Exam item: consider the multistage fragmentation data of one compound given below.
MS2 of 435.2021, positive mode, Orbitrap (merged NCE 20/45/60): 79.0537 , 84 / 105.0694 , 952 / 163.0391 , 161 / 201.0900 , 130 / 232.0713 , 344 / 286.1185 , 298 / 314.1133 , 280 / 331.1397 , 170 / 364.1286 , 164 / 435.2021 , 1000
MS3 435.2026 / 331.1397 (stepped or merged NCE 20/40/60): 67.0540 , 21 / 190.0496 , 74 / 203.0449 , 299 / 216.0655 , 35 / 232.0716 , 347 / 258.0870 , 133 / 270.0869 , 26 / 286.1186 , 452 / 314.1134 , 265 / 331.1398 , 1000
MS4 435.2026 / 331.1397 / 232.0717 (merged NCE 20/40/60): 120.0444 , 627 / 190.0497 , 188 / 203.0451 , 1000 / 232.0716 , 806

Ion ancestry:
C24H27N4O4+, minus C8H8 gives C16H19N4O4+, minus C5H9NO gives C11H10N3O3+
Adduct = [M+H]+
Formula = C24H26N4O4
Name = METHYL 2-(4-CARBAMOYLPIPERIDIN-1-YL)-4-OXO-3-(2-PHENYLETHYL)-3,4-DIHYDROQUINAZOLINE-7-CARBOXYLATE
Smiles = COC(=O)c1ccc2c(=O)n(CCc3ccccc3)c(N3CCC(C(N)=O)CC3)nc2c1
